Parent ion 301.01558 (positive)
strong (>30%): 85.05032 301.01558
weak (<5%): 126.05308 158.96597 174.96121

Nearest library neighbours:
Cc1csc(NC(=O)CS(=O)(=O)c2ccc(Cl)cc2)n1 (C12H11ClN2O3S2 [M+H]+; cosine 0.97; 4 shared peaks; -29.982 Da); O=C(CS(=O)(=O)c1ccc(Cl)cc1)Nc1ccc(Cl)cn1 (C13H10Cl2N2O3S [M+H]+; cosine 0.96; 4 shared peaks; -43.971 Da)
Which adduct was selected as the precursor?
[M+H]+
Neutral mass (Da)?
300.0084
Neutral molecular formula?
C10H9ClN4O3S
Index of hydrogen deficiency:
8
Predicted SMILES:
O=C(CS(=O)(=O)c1ccc(Cl)cc1)Nc1ncn[nH]1
Instrument:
Orbitrap ID-X
Energy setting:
NCE 20
